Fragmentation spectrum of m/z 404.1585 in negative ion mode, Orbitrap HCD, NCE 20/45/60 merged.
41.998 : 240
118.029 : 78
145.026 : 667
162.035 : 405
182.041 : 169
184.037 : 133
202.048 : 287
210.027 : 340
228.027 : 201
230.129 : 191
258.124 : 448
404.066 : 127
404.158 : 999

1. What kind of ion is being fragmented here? [M-H]-
2. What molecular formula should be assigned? C21H22F3N3O2
3. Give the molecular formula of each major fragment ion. 258.124 C14H16N3O2-, 230.129 C13H16N3O-, 184.037 C9H5F3N-, 145.026 C7H4F3-, 41.998 CNO-
4. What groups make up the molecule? amide, tertiary amine, benzene ring, pyrrolidine, trifluoromethyl
5. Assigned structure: O=C(CNC(=O)c1cccc(C(F)(F)F)c1)NC1CCN(Cc2ccccc2)C1
